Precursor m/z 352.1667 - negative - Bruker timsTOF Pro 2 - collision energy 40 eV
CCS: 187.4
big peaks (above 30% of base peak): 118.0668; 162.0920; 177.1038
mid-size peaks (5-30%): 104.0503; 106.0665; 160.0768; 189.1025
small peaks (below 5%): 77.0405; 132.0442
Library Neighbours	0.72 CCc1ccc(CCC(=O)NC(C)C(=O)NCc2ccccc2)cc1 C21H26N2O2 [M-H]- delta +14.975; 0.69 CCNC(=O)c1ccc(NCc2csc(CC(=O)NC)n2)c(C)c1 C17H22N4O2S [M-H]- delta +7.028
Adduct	[M-H]-
Neutral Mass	353.1739
Candidate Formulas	C20H23N3O3 (+0.1 ppm), C17H27ClF3NO (+1.8 ppm), C19H28ClNO3 (-5.1 ppm), C11H28N7O2PS (-6.5 ppm); 45 CHNOPSFCl formulas within 10 ppm
Formula	C20H23N3O3
Smiles	CC(C(=O)NCc1ccc(C(=O)O)cc1)N1CCC(c2cccnc2)C1
